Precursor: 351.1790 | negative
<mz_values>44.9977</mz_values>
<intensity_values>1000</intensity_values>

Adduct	[M+HCOO]-
Neutral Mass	306.1804
Formula	C14H22N6O2
Rdbe	7
Name	1-(1-tert-butyl-1H-pyrazol-4-yl)-3-[2-(5-methyl-1,2,4-oxadiazol-3-yl)propan-2-yl]urea
Smiles	Cc1nc(C(C)(C)NC(=O)Nc2cnn(C(C)(C)C)c2)no1
Instrument	Orbitrap ID-X
Collision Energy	NCE 60
